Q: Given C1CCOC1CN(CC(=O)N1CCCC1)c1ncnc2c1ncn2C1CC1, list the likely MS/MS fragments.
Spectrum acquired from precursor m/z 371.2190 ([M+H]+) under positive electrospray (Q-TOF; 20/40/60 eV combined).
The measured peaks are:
mz,intensity,formula
188.094,206,C9H10N5+
190.110,106,C9H12N5+
202.109,75,C10H12N5+
214.110,52,C11H12N5+
228.125,243,C12H14N5+
272.152,999,C14H18N5O+
300.146,951,C15H18N5O2+
371.220,430,C19H27N6O2+
CCS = 190.5
